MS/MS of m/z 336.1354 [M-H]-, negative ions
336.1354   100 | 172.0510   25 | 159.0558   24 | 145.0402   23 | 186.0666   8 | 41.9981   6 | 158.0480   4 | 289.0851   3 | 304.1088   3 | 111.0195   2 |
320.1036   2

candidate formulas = C19H19N3O3 (+0.1 ppm), C12H19N9OS (-1.9 ppm), C7H19F4N9S (+1.9 ppm); 25 CHNOPSFCl formulas within 5 ppm
formula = C19H19N3O3
precursor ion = C19H18N3O3-
smiles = COCc1cccc(C(=O)N(C)Cc2nc(=O)c3ccccc3[nH]2)c1
instrument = Orbitrap ID-X
collision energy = stepped or merged NCE 20/45/60
